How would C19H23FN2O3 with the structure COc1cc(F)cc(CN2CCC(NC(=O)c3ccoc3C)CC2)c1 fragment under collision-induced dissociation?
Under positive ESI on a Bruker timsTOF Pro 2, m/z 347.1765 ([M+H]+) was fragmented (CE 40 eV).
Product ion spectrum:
139.056 999
109.029 664
222.129 194
192.102 34
91.055 26
82.066 21
Collision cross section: 181.7
